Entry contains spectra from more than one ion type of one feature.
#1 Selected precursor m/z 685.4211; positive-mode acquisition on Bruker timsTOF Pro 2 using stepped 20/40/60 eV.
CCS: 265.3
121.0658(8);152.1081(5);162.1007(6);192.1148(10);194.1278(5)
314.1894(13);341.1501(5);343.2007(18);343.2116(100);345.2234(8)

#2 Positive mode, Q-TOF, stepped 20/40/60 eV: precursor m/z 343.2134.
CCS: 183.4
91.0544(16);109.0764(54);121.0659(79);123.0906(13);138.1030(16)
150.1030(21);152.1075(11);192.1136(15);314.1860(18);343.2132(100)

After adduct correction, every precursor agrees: 342.2069 from 685.4211 as [2M+H]+; 342.2061 from 343.2134 as [M+H]+.
What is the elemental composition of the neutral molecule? C19H26N4O2
Assigned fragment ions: from the [M+H]+ precursor, 314.1860 C18H24N3O2+, 150.1030 C8H12N3+, 138.1030 C7H12N3+, 121.0659 C8H9O+, 109.0764 C6H9N2+
Proposed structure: COc1cccc(CN(C)C(=O)C2CNCC2c2cnn(C)c2C)c1
